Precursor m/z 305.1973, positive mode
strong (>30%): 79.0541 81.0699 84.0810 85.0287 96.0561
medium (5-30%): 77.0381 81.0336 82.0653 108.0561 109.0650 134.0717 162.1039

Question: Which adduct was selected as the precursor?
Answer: [M+H]+
Question: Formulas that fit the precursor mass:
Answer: C16H24N4O2 (+0.3 ppm), C9H21FN10O (+5.4 ppm), C15H29ClN2O2 (-5.7 ppm), C14H23F3N4 (+8.4 ppm), C16H29FO2S (+9.2 ppm); 13 CHNOPSFCl formulas within 10 ppm
Question: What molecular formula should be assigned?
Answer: C16H24N4O2
Question: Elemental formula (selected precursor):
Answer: C16H25N4O2+
Question: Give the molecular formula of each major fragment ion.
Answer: 96.0561 C4H6N3+, 84.0810 C5H10N+, 81.0699 C6H9+
Question: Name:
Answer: 3-(oxolan-2-yl)-1-{4-[(pyridazin-3-yl)amino]piperidin-1-yl}propan-1-one
Question: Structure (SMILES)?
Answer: O=C(CCC1CCCO1)N1CCC(Nc2cccnn2)CC1
Question: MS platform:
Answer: Bruker timsTOF Pro 2
Question: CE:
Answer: 60 eV
Question: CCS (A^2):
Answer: 165.9
